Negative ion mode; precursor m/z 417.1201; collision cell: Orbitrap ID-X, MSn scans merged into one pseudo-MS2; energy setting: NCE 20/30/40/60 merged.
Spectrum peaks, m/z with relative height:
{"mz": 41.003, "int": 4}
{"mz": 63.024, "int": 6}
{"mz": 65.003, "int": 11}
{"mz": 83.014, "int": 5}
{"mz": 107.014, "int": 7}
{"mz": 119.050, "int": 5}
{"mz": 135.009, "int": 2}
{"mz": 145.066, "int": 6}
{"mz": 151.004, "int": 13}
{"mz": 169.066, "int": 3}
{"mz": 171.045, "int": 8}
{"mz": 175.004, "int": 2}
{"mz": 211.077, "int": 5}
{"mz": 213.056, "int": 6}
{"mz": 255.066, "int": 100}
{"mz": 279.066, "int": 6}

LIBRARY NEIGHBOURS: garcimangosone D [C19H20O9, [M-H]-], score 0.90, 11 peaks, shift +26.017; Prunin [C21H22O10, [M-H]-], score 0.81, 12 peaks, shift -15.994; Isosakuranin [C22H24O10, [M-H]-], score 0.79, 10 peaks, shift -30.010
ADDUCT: [M-H]-
FORMULA: C21H22O9
NP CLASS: Shikimates and Phenylpropanoids > Flavonoids
SMILES: O=C1CC(c2ccccc2)Oc2cc(OC3OC(CO)C(O)C(O)C3O)cc(O)c21
NAME: Pinocembrin-7-O-D-glucoside
REPORTED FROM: Viscum articulatum, Viscum coloratum
